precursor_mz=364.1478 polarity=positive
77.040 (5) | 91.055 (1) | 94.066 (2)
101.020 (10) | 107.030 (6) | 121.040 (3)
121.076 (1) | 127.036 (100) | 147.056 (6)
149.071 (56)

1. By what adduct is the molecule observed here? [M+H]+
2. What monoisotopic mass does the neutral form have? 363.1394
3. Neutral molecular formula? C18H19F2N3O3
4. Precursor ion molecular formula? C18H20F2N3O3+
5. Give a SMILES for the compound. O=C(O)CCN(Cc1ccc(F)c(F)c1)C(=O)c1n[nH]c2c1CCCC2
6. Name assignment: 3-{N-[(3,4-difluorophenyl)methyl]-1-(4,5,6,7-tetrahydro-1H-indazol-3-yl)formamido}propanoic acid
7. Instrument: Bruker timsTOF Pro 2
8. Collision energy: 60 eV
9. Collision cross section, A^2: 184.3
